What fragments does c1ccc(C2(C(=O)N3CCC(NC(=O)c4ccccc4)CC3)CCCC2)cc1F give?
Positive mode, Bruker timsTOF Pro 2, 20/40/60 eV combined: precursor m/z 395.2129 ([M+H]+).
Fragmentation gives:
84.081 / 49; 105.034 / 66; 109.045 / 877; 163.092 / 999; 187.123 / 23; 205.134 / 330; 395.213 / 333
CCS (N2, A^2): 192.9
